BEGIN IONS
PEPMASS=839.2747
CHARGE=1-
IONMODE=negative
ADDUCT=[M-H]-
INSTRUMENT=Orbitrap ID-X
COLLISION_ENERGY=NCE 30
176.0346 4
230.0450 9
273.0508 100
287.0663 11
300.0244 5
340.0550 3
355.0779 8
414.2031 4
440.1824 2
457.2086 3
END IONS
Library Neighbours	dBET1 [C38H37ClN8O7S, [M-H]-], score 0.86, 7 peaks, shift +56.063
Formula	C42H45ClN8O7S
Precursor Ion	C42H44ClN8O7S-
Fragments	414.2031 C22H28N3O5-
Groups	amide; imide; benzene ring; thiophene; aryl chloride; long alkyl chain
Smiles	Cc1sc2c(c1C)C(c1ccc(Cl)cc1)=NC(CC(=O)NCCCCCCCCNC(=O)COc1cccc3c1C(=O)N(C1CCC(=O)NC1=O)C3=O)c1nnc(C)n1-2
Name	dBET6
